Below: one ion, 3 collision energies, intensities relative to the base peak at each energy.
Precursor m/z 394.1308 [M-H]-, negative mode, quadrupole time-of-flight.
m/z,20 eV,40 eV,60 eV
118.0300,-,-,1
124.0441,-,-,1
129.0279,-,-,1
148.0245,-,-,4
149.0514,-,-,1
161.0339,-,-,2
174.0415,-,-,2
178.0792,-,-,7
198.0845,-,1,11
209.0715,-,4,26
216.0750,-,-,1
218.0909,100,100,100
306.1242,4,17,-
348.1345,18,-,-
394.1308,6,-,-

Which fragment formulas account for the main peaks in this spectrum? 218.0909 C9H11F3N3-; 209.0715 C13H9N2O-; 198.0845 C9H10F2N3-. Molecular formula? C18H17F4N5O. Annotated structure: N#Cc1ccc(CNC(=O)N2CCCC(c3ncc(C(F)(F)F)[nH]3)C2)cc1F.
